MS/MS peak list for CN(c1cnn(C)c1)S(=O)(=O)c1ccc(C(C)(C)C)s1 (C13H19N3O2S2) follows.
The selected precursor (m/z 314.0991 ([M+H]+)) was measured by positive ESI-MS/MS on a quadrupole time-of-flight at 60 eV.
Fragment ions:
major (above 30% of base peak): 83.061; 110.072
moderate (5-30%): 69.045; 77.039; 91.055; 93.045; 96.056; 127.058
